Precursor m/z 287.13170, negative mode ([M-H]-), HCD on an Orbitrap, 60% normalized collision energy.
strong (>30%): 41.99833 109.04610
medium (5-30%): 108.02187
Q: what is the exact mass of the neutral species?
288.1386
Possible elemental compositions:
C15H17FN4O (+1.2 ppm), C14H24O4S (-1.9 ppm), C7H21FN6O3S (+3.4 ppm), C13H22FN2O2P (-4.6 ppm); 9 CHNOPSFCl formulas within 5 ppm
Molecular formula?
C15H17FN4O
Fragment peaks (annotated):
109.04610 C7H6F-, 41.99833 CNO-
Structure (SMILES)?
Cc1nc2n(n1)CC(NC(=O)Cc1ccc(F)cc1)CC2
What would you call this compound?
2-(4-fluorophenyl)-N-{2-methyl-5H,6H,7H,8H-[1,2,4]triazolo[1,5-a]pyridin-6-yl}acetamide
